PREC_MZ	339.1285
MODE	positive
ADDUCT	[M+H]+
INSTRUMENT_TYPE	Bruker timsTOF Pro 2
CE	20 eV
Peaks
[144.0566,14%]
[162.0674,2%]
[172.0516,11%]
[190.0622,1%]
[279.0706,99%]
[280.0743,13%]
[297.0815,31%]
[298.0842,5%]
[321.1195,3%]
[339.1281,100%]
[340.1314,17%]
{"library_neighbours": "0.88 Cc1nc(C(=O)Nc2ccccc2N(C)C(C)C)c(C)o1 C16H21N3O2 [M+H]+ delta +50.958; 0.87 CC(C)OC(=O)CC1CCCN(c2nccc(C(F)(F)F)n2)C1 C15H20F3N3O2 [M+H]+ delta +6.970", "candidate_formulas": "C18H24ClO2P (+2.9 ppm), C18H18N4OS (+3.2 ppm), C8H22ClF2N6O2P (+4.1 ppm), C16H20FN2O3P (+4.9 ppm), C12H20ClF5N2O (+8.3 ppm); 70 CHNOPSFCl formulas within 10 ppm", "formula": "C18H18N4OS", "smiles": "CC(C)Sc1ccccc1NC(=O)c1cc(-n2cccn2)ccn1", "name": "N-[2-(propan-2-ylsulfanyl)phenyl]-4-(1H-pyrazol-1-yl)pyridine-2-carboxamide"}
